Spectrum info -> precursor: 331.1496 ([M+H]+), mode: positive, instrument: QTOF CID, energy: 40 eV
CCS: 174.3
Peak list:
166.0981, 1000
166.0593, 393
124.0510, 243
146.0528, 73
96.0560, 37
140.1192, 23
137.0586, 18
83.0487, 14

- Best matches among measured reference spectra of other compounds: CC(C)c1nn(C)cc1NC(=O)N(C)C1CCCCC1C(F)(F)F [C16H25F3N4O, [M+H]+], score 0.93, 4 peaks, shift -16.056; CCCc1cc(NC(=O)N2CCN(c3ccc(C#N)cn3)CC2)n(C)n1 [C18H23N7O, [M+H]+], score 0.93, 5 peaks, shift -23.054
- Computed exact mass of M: 330.1416
- Formula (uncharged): C13H17F3N6O
- MS2 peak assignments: 166.0981 C8H12N3O+, 166.0593 C5H7F3N3+, 146.0528 C5H6F2N3+, 124.0510 C5H6N3O+, 96.0560 C4H6N3+
- Note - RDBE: 7
- Tentative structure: CCCc1cc(NC(=O)Nc2ccn(CC(F)(F)F)n2)n(C)n1
- Identify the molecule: 3-(1-methyl-3-propyl-1H-pyrazol-5-yl)-1-[1-(2,2,2-trifluoroethyl)-1H-pyrazol-3-yl]urea
